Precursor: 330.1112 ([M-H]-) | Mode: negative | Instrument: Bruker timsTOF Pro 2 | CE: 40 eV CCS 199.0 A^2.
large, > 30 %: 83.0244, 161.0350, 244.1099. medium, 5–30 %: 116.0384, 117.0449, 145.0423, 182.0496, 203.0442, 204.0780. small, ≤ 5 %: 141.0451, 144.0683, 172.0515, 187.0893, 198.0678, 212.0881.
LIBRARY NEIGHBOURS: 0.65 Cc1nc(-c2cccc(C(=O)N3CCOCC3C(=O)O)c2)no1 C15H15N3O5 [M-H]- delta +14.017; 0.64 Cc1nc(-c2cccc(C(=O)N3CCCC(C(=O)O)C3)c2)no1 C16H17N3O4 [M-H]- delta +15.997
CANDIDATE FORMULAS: C19H16F3NO (+0.2 ppm), C16H17N3O5 (+5.0 ppm), C11H15F2N7O3 (-5.9 ppm), C12H19FN5O3P (-7.5 ppm), C17H18FN3OS (+9.1 ppm); 57 CHNOPSFCl formulas within 10 ppm
FORMULA: C16H17N3O5
PRECURSOR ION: C16H16N3O5-
FRAGMENTS: 244.1099 C13H14N3O2-, 204.0780 C10H10N3O2-, 117.0449 C7H5N2-, 116.0384 C7H4N2-, 83.0244 C3H3N2O-
SMILES: Cc1nc(-c2cccc(C(=O)N3CCOC(CC(=O)O)C3)c2)no1
